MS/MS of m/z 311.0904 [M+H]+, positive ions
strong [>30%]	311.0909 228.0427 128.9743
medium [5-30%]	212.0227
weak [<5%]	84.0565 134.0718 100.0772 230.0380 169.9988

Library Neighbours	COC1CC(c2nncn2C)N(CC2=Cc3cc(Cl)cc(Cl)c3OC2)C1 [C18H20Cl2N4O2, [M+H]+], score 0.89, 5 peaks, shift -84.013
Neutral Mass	310.0833
Formula	C13H15ClN4O3
Name	3-[(2S,4R)-1-(2-chlorofuran-3-carbonyl)-4-methoxypyrrolidin-2-yl]-4-methyl-4H-1,2,4-triazole
Smiles	COC1CC(c2nncn2C)N(C(=O)c2ccoc2Cl)C1
Instrument	Bruker timsTOF Pro 2
Collision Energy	20 eV
Ccs	166.3
